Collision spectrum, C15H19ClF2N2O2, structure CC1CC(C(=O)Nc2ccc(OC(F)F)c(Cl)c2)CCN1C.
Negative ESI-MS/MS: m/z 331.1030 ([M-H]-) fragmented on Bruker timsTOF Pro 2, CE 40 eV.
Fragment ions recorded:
s [> 30 %] at m/z 167.986 [C7H3ClNO2-],331.104 [C15H18ClF2N2O2-].
m [5–30 %] at m/z 140.998,171.997 [C7H4ClFNO-],192.003 [C7H5ClF2NO-],227.119 [C14H15N2O-],245.129 [C14H17N2O2-],263.096 [C14H16ClN2O-],280.099 [C14H17ClN2O2-],281.051 [C13H11ClFN2O2-],311.097 [C15H17ClFN2O2-].
w [≤ 5 %] at m/z 151.991 [C7H3ClNO-],265.074 [C13H14ClN2O2-],301.057 [C13H12ClF2N2O2-].
